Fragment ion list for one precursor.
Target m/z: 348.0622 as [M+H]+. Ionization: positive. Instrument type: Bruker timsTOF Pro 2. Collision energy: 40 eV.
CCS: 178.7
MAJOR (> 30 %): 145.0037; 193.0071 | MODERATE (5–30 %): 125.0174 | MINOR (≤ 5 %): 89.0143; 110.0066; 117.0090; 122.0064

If [M+H]+ is correct, the neutral compound is 348.0622 - 1.0073 = 347.0549 Da.
Mass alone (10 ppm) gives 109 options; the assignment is C16H11F2N3O2S, error +2.6 ppm, RDBE 12.
Taking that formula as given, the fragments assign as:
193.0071 C8H5N2O2S+, loss of C8H7F2N
145.0037 C7HN2O2+, loss of C9H11F2NS
Formula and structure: C16H11F2N3O2S; CSc1[nH]c(=O)c(C(=O)N2CCc3c(F)cc(F)cc32)cc1C#N
